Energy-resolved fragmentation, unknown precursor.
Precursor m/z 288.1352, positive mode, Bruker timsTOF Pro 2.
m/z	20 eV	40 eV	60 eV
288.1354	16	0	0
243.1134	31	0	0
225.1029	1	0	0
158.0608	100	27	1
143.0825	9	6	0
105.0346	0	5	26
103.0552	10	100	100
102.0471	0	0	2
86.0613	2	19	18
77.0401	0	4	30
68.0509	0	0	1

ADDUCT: [M+H]+
FRAGMENTS: 243.1134 C14H15N2O2+; 158.0608 C10H8NO+; 86.0613 C4H8NO+; 77.0401 C6H5+
FORMULA: C15H17N3O3
SMILES: NC(=O)C1CC(O)CN1Cc1ncc(-c2ccccc2)o1
NAME: 4-hydroxy-1-[(5-phenyl-1,3-oxazol-2-yl)methyl]pyrrolidine-2-carboxamide
